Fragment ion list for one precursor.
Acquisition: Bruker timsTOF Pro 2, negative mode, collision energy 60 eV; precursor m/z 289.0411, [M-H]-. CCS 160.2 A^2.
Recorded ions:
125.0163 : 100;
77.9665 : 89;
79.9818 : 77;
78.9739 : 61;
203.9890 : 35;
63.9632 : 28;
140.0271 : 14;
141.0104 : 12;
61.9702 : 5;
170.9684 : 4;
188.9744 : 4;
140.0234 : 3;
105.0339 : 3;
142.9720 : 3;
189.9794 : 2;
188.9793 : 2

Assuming [M-H]-, what neutral mass results? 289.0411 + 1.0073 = 290.0484 Da.
Accurate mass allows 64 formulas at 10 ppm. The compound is C11H15ClN2O3S (-2.8 ppm, 5 rings plus double bonds).
Going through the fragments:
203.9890 C7H7ClNO2S-, loss of C4H7NO
170.9684 C7H4ClOS-, loss of C4H10N2O2
125.0163 C7H6Cl-, loss of C4H8N2O3S
79.9818 H2NO2S-, loss of C11H12ClNO
78.9739 HNO2S-, loss of C11H13ClNO
77.9665 NO2S-, loss of C11H14ClNO
63.9632 O2S-, loss of C11H14ClN2O
61.9702 NOS-, loss of C11H14ClNO2
The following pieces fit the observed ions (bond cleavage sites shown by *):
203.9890 *NS(=O)(=O)c1ccc(Cl)cc1C
125.0163 *c1ccc(Cl)cc1C
79.9818 *NS(*)(=O)=O
78.9739 *NS(*)(=O)=O
Conclusion: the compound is Cc1cc(Cl)ccc1S(=O)(=O)NC(C)(C)C(N)=O, formula C11H15ClN2O3S.
